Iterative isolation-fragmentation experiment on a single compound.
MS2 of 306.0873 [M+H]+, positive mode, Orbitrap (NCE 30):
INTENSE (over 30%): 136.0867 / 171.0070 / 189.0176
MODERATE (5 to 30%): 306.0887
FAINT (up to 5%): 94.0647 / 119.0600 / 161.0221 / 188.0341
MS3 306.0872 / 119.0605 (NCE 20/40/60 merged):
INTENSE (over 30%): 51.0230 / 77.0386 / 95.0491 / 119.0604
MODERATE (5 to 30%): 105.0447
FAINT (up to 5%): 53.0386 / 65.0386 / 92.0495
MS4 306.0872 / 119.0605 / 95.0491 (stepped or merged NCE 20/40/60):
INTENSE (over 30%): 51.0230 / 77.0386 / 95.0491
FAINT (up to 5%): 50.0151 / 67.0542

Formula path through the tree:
C12H13ClN7O+, minus C5H6ClN5O gives C7H7N2+
Question: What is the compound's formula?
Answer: C12H12ClN7O
Question: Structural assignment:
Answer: NC(=NC(=O)c1nc(Cl)c(N)nc1N)Nc1ccccc1
